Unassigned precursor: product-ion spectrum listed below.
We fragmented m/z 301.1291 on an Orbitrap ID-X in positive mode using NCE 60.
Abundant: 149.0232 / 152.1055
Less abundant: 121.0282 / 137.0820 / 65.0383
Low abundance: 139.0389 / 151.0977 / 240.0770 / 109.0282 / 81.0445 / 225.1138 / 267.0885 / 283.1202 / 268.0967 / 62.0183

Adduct [M+H]+ -> M = 301.1291 - 1.0073 = 300.1218 Da
Accurate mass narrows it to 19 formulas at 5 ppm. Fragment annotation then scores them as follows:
C13H18F2N4S -0.7 ppm, 85%
C15H16N4O3 -1.4 ppm, 99%
C10H17ClN8O +1.5 ppm, 95%
C10H19F3N4OS -4.5 ppm, 80%
Note: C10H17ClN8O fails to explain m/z 225.1138, but C15H16N4O3 accounts for it as C13H13N4+.
The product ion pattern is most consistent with C15H16N4O3 (mass error -1.4 ppm, RDBE 10).
What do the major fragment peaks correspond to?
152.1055 C7H12N4+, loss of C8H5O3
149.0232 C8H5O3+, loss of C7H12N4
137.0820 C6H9N4+, loss of C9H8O3
121.0282 C7H5O2+, loss of C8H12N4O
65.0383 C5H5+, loss of C10H12N4O3
Candidate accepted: CN(C)c1nccc(CNC(=O)c2ccc3c(c2)OCO3)n1, C15H16N4O3.
